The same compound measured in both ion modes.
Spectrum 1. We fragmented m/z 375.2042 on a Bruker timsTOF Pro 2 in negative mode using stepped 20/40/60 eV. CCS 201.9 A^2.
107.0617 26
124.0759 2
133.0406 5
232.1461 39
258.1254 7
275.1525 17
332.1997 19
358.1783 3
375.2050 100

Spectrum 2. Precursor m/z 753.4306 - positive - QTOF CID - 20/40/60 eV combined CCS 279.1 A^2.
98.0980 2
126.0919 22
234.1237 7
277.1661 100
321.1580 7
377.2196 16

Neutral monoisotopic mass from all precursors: 376.2115 from 375.2042 as [M-H]-; 376.2117 from 753.4306 as [2M+H]+.
{"formula": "C19H28N4O4", "fragments": "from the [M-H]- precursor, 332.1997 C18H26N3O3-; 275.1525 C14H19N4O2-; 258.1254 C14H16N3O2-; 232.1461 C13H18N3O-; 107.0617 C6H7N2-", "smiles": "CC1C(C(=O)Nc2cccc(NC(N)=O)c2)CCCN1C(=O)OC(C)(C)C"}
